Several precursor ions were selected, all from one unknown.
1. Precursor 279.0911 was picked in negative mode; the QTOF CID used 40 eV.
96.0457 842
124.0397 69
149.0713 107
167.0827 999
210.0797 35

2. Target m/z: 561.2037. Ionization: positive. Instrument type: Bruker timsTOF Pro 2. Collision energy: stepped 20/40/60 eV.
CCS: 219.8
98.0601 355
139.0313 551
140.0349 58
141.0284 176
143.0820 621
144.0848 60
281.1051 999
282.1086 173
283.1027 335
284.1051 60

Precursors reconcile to 280.0984 from 279.0911 as [M-H]-; 280.0982 from 561.2037 as [2M+H]+.
Write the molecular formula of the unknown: C14H17ClN2O2
MS2 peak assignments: from the [M-H]- precursor, 210.0797 C13H10N2O-; 167.0827 C8H11N2O2-; 149.0713 C8H9N2O-; 124.0397 C6H6NO2-; 96.0457 C5H6NO-
Which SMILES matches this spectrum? CC(NC(=O)C1CCCC(=O)N1)c1ccccc1Cl
